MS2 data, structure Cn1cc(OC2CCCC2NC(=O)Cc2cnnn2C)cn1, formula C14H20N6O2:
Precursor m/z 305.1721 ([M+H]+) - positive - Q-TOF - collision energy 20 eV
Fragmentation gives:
305.173 74 / 277.167 100 / 179.119 72 / 165.103 32 / 113.071 40 / 112.064 25
99.056 6 / 96.045 7
